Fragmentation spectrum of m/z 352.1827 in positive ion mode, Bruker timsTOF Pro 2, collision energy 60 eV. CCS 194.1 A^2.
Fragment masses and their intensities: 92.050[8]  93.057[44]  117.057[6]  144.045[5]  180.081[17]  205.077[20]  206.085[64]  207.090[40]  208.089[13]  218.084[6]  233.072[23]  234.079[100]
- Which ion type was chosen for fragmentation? [M+H]+
- Molecule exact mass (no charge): 351.1747
- Elemental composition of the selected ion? C21H23FN3O+
- Which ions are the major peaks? 234.079 C15H10N2O+; 233.072 C15H9N2O+; 218.084 C15H10N2+; 207.090 C14H11N2+; 144.045 C9H6NO+; 117.057 C8H7N+; 93.057 C6H7N+; 92.050 C6H6N+
- What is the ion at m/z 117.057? C8H7N+
- Loss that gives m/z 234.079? C6H13FN
- Neutral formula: C21H22FN3O
- Calculate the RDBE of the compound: 12
- Groups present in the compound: amide; benzene ring; pyridine; indole
- Name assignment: N-[2-(1-fluorocyclobutyl)ethyl]-1-[(pyridin-4-yl)methyl]-1H-indole-2-carboxamide
- What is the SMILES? O=C(NCCC1(F)CCC1)c1cc2ccccc2n1Cc1ccncc1
